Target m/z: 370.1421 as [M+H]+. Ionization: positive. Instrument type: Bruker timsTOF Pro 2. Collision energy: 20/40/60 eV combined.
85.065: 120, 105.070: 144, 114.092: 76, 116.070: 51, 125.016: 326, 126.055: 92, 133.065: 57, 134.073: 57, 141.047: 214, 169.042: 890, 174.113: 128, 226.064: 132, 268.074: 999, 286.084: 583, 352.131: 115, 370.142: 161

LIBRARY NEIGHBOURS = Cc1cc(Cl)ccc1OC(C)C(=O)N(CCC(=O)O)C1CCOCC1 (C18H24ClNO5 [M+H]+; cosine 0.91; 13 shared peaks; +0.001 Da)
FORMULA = C18H24ClNO5
PRECURSOR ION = C18H25ClNO5+
FRAGMENTS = 286.084 C13H17ClNO4+; 268.074 C13H15ClNO3+; 169.042 C9H10ClO+
SMILES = Cc1cc(OC(C)C(=O)N(CCC(=O)O)C2CCOCC2)ccc1Cl
